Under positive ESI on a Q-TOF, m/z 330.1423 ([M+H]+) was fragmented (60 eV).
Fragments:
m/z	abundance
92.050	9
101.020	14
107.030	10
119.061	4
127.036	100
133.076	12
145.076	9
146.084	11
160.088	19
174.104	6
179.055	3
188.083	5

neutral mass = 329.1340
precursor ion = C18H18F2N3O+
fragments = 145.076 C9H9N2+; 133.076 C8H9N2+; 127.036 C7H5F2+
formula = C18H17F2N3O
rdbe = 11
groups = tertiary amine; benzene ring; pyridine; pyrimidine; aryl fluoride
smiles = Cc1ccc2nc(CN(C)Cc3ccc(F)c(F)c3)cc(=O)n2c1
name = 2-({[(3,4-difluorophenyl)methyl](methyl)amino}methyl)-7-methyl-4H-pyrido[1,2-a]pyrimidin-4-one
